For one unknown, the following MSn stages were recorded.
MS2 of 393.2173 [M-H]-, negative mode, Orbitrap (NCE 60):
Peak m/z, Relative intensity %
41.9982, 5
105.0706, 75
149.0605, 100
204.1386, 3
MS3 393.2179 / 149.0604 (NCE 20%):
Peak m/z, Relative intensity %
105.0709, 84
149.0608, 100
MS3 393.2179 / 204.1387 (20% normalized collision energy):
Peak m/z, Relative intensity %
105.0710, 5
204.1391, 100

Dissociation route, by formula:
C24H29N2O3-, minus C15H20N2O gives C9H9O2-
C24H29N2O3-, minus C11H11NO2 gives C13H18NO-
1. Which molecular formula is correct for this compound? C24H30N2O3
2. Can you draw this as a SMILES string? Cc1cc(C)cc(C(=O)N(NC(=O)c2ccc3c(c2C)CCCO3)C(C)(C)C)c1
3. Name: chromafenozide
